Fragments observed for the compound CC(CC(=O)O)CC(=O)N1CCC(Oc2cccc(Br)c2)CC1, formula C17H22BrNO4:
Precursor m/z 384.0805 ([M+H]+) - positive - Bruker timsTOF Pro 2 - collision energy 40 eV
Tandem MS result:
mz,intensity,formula
366.071,9,C17H21BrNO3+
338.076,100,C16H21BrNO2+
282.014,10,C12H13BrNO2+
256.034,6,C11H15BrNO+
253.982,7,C10H9BrNO2+
184.960,5,C7H6BrO+
167.131,10,C10H17NO+
166.123,8,C10H16NO+
152.108,20,C9H14NO+
110.060,5,C6H8NO+
84.081,6,C5H10N+
CCS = 185.8
